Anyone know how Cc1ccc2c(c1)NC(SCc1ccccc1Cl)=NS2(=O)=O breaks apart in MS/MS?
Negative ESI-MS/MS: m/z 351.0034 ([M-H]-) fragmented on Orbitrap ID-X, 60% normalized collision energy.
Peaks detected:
41.9980; 6 | 57.9751; 28 | 131.0607; 41 | 136.0218; 2 | 137.0059; 10 | 162.0248; 100 | 180.0116; 7 | 225.9866; 29.
